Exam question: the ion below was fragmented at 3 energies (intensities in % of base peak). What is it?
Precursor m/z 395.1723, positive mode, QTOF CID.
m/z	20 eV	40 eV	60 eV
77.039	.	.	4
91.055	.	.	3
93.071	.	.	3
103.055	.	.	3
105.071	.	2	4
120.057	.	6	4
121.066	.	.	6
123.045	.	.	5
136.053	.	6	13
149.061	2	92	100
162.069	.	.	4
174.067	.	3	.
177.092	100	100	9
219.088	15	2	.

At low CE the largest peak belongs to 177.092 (C11H13O2+); by high CE, 149.061 (C9H9O2+) is largest.
Precursor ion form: [M+H]+
Deduce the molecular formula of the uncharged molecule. C21H22N4O4
Structure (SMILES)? CCC(NC(=O)CCc1nc(-c2ccccn2)no1)c1ccc2c(c1)OCCO2
What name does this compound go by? N-[1-(2,3-dihydro-1,4-benzodioxin-6-yl)propyl]-3-[3-(pyridin-2-yl)-1,2,4-oxadiazol-5-yl]propanamide
